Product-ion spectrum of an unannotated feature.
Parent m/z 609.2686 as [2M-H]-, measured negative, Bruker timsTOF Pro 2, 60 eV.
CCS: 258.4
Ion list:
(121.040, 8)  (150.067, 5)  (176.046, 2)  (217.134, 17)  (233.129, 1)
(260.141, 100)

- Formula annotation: C15H19N3O4
- Proposed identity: 2-{[(6-carbamoylpyridin-3-yl)methyl]carbamoyl}-2-cyclopentylacetic acid
- Structure, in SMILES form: c1(CNC(=O)C(C(=O)O)C2CCCC2)ccc(C(N)=O)nc1
